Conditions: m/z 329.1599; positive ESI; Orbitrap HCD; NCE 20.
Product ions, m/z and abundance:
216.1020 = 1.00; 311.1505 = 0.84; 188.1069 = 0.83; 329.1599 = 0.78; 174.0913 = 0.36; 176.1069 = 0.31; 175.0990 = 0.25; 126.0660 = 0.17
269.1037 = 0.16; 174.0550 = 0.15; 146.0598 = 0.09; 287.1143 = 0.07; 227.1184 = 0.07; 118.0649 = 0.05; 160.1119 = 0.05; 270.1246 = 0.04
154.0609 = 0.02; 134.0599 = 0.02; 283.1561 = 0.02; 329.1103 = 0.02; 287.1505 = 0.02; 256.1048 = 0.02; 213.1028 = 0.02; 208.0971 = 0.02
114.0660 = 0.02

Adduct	[M+H]+
Neutral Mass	328.1535
Neutral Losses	H2O (water) to 311.1505
Formula	C17H20N4O3
Rdbe	10
Smiles	Cc1noc(CNC(=O)COc2cccc3c2ccn3C(C)C)n1
